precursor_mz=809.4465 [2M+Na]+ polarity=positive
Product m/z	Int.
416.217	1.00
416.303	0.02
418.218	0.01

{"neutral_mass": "393.2277", "formula": "C21H27N7O", "precursor_ion": "C42H54N14NaO2+", "instrument": "Bruker timsTOF Pro 2", "collision_energy": "60 eV", "ccs": "278.6"}
